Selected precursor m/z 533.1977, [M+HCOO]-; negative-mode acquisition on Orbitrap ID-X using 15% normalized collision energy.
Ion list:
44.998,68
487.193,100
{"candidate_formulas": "C26H28N6O2S (+0.1 ppm), C22H30F6O5 (-0.5 ppm), C21H31F2N4O5P (-1.1 ppm), C27H37O2PS2 (+4.6 ppm); 141 CHNOPSFCl formulas within 5 ppm", "formula": "C26H28N6O2S", "name": "3-[9-(4-butoxyphenyl)pyrazolo[1,5-a][1,2,4]triazolo[3,4-c]pyrazin-3-yl]-N-[2-(2-thienyl)ethyl]propanamide", "smiles": "CCCCOc1ccc(-c2cc3c4nnc(CCC(=O)NCCc5cccs5)n4ccn3n2)cc1"}
